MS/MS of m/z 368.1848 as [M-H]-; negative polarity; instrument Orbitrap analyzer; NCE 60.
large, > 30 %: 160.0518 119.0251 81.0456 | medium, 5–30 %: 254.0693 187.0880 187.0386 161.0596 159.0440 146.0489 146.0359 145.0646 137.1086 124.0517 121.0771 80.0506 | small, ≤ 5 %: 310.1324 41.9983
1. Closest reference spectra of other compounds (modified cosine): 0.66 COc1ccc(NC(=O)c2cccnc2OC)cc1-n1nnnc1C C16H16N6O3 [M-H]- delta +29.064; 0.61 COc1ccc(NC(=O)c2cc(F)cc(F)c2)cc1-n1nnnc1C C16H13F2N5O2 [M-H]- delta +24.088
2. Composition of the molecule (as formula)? C18H23N7O2
3. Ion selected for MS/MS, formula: C18H22N7O2-
4. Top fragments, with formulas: 160.0518 C8H6N3O-; 146.0489 C8H6N2O-; 145.0646 C8H7N3-; 121.0771 C7H9N2-; 81.0456 C4H5N2-
5. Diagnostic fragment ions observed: 41.9983 = cyanate
6. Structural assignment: COc1ccc(NC(=O)c2cnn(C(C)(C)C)c2C)cc1-n1nnnc1C
